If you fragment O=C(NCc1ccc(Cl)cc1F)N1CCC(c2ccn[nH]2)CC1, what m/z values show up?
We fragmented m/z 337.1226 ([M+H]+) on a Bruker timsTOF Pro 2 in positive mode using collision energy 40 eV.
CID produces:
strong (>30%): 178.0979 135.0921
medium (5-30%): 152.1186 150.1031 143.0062 133.0765 121.0765 107.0609 95.0609 81.0453
weak (<5%): 161.0714 149.0712 120.0686 108.0813
CCS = 167.9
